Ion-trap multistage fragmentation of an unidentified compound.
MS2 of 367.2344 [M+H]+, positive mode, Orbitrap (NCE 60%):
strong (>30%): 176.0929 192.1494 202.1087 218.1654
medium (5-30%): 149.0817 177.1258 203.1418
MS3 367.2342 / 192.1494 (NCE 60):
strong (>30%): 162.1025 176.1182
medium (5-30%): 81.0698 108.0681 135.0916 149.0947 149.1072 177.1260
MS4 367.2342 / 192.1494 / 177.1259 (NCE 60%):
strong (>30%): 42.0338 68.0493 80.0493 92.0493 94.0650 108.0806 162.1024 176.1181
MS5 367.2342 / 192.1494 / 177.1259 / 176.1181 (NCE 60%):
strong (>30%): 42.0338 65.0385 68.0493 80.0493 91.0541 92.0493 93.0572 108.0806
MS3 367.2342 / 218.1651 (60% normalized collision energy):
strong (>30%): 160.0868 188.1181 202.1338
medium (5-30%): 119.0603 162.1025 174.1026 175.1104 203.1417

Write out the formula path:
C19H27N8+, minus C8H9N5 gives C11H18N3+, minus CH3 gives C10H15N3+, minus H gives C10H14N3+
C19H27N8+, minus C6H7N5 gives C13H20N3+
- Which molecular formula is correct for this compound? C19H26N8
- Elucidated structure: Cc1nc(N2CCN(c3ncnc4ncn(C)c34)CC2)cc(C(C)(C)C)n1
